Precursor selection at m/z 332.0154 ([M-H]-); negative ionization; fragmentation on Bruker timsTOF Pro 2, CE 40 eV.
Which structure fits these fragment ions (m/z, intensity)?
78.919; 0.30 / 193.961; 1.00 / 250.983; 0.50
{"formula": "C13H12BrN5O", "fragments": "250.983 C10H8BrN2O-; 193.961 C8H5BrN-; 78.919 Br-", "diagnostic_ions": "78.919 = bromide", "smiles": "CN(Cc1nnc[nH]1)C(=O)c1cc2cc(Br)ccc2[nH]1", "name": "5-bromo-N-methyl-N-[(4H-1,2,4-triazol-3-yl)methyl]-1H-indole-2-carboxamide"}
